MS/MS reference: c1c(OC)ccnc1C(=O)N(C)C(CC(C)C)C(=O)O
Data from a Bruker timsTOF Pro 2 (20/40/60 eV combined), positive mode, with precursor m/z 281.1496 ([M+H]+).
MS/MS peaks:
High [over 30%]: m/z 108.045 [C6H6NO+] 235.145 [C13H19N2O2+]
Mid [5 to 30%]: m/z 281.151 [C14H21N2O4+] 93.021 [C5H3NO+] 100.112 [C6H14N+] 136.040 [C7H6NO2+]
Low [up to 5%]: m/z 78.034 [C5H4N+] 154.050 [C7H8NO3+]
Collision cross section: 163.5
